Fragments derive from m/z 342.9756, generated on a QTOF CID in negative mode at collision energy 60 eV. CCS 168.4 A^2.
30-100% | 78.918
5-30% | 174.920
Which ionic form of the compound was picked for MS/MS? [M-H]-. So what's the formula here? C12H13BrN2O3S. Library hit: 3-bromo-N-(2,5-dioxopyrrolidin-3-yl)-N-ethyl-4-methylthiophene-2-carboxamide. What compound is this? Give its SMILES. c1sc(C(=O)N(CC)C2CC(=O)NC2=O)c(Br)c1C.
